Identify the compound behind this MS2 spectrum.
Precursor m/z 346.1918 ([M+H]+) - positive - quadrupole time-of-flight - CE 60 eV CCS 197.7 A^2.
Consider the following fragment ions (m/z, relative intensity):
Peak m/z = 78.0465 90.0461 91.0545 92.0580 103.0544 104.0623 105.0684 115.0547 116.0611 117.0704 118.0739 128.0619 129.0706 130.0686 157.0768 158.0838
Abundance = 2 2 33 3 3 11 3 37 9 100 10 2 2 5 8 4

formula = C22H23N3O
groups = amide, benzene ring, pyrazole
smiles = O=C(Cc1ccc(-n2cccn2)cc1)NCc1ccc(C2CCC2)cc1
